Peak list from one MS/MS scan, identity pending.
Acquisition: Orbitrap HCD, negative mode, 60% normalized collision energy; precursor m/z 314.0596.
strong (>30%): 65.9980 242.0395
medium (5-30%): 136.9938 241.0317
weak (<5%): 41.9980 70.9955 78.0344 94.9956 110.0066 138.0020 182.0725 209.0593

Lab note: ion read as [M-H]-, so M = 314.0596 + 1.0073 = 315.0669 Da.
There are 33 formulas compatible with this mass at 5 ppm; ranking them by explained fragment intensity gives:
C9H14N7O2PS +0.5 ppm, 100%
C10H13F4N3O2S +1.3 ppm, 100%
C15H13N3O3S -2.8 ppm, 100%
C13H12F3N3OS +4.9 ppm, 100%
C10H14ClN7OS -0.1 ppm, 99%
Tie-break: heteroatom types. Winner C15H13N3O3S (-2.8 ppm, RDBE 11); runner-up C9H14N7O2PS needs more element kinds.
Explaining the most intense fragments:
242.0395 C12H8N3OS-, loss of C3H4O2
78.0344 C5H4N-, loss of C10H8N2O3S
Annotation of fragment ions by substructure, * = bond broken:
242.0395 *c1sc2nc(-c3ccncc3)[nH]c(=O)c2c1C
78.0344 *c1ccncc1
Confirmed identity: ethyl 5-methyl-4-oxo-2-(4-pyridinyl)-3,4-dihydrothieno[2,3-d]pyrimidine-6-carboxylate, C15H13N3O3S, CCOC(=O)c1sc2nc(-c3ccncc3)[nH]c(=O)c2c1C
